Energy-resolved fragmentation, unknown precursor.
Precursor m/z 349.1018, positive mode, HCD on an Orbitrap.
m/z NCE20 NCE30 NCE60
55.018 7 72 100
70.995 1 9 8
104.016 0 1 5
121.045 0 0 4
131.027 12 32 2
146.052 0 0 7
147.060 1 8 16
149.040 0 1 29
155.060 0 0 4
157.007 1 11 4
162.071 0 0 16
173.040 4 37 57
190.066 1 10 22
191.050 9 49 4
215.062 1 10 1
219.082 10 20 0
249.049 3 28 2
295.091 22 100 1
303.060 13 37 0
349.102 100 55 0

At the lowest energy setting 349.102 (C17H18FN2O3S+) is the base peak; at the highest, 55.018 (C3H3O+) is.
Name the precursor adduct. [M+H]+
Provide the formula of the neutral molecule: C17H17FN2O3S
Top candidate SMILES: O=C1CCSC2=NC(C)=C(C(=O)OCC)C(c3cccc(F)c3)N12
